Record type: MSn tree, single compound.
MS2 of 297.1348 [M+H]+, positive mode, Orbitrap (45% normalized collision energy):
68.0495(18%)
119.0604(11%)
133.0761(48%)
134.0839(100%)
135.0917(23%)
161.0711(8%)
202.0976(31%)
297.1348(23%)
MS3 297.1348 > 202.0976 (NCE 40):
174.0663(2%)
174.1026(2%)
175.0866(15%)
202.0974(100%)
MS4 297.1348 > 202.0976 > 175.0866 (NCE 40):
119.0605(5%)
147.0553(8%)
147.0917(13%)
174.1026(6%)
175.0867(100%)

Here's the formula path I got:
C16H17N4O2+ -(C5H5NO)-> C11H12N3O+ -(CHN)-> C10H11N2O+
- Provide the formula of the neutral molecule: C16H16N4O2
- Predicted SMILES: c1ccc2c(n1)CCCN2C(=O)c1cc(=O)[nH]c(C2CC2)n1
